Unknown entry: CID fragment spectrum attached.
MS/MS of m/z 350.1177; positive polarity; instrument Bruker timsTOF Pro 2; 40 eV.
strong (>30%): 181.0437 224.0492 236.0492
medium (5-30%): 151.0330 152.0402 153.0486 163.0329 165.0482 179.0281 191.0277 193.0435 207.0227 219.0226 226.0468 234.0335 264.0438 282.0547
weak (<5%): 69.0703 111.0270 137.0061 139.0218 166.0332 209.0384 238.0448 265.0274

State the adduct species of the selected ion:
[M+H]+
Formula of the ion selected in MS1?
C16H20N3O4S+
Main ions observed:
236.0492 C10H10N3O2S+, 224.0492 C9H10N3O2S+, 181.0437 C8H9N2OS+
Which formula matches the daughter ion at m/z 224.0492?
C9H10N3O2S+
Identify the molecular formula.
C16H19N3O4S
Report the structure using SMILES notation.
Cc1oc(C(N)=O)cc1-c1csc(NC(=O)COC2CCCC2)n1
